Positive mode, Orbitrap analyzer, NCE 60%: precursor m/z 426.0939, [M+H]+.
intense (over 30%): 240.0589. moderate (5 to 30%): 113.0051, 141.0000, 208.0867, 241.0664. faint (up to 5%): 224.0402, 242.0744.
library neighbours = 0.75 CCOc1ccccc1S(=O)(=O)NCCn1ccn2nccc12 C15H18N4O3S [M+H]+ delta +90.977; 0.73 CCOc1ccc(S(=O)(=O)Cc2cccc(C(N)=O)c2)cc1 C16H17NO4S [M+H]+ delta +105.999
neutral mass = 425.0868
formula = C21H19N3O3S2
fragments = 240.0589 C13H10N3S+; 141.0000 C6H5O2S+; 113.0051 C5H5OS+
smiles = c1ccnc2sc(-c3cccc(NS(=O)(=O)c4ccccc4OCC)c3C)nc12
